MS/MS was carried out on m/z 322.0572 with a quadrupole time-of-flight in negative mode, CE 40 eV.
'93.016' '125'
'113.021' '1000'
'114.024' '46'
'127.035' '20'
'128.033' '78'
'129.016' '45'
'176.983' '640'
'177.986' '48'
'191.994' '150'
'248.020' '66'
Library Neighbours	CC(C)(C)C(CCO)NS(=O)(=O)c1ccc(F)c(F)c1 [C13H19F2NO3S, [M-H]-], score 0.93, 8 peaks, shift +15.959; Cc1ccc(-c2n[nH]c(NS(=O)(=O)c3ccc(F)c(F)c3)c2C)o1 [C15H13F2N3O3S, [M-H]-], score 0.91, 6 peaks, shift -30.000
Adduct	[M-H]-
Formula	C12H15F2NO5S
Fragments	248.020 C9H8F2NO3S-; 113.021 C6H3F2-
Rdbe	5
Smiles	C(C)OC(=O)C(C)(O)CNS(=O)(=O)c1cc(F)cc(F)c1
Name	ethyl 3-(3,5-difluorobenzenesulfonamido)-2-hydroxy-2-methylpropanoate
